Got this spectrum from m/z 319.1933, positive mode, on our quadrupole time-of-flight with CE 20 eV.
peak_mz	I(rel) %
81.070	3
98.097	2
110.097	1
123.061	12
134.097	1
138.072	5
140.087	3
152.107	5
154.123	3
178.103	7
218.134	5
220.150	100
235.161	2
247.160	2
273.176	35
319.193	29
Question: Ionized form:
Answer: [M+H]+
Question: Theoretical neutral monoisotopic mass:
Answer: 318.1856
Question: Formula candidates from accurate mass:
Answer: C17H23FN4O (+1.4 ppm), C14H24F2N4O2 (-2.2 ppm), C17H31FS2 (+2.8 ppm), C15H28FN2O2P (-3.8 ppm), C16H27FO5 (+5.6 ppm); 19 CHNOPSFCl formulas within 10 ppm
Question: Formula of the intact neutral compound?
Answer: C17H23FN4O
Question: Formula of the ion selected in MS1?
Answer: C17H24FN4O+
Question: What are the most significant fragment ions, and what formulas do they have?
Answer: 220.150 C14H19FN+, 218.134 C14H17FN+, 178.103 C11H13FN+, 140.087 C8H11FN+, 138.072 C8H9FN+, 123.061 C8H8F+, 81.070 C6H9+
Question: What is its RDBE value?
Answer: 8
Question: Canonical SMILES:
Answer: c1ccc(F)c(CCNC2CCCCC2n2cc(CO)nn2)c1
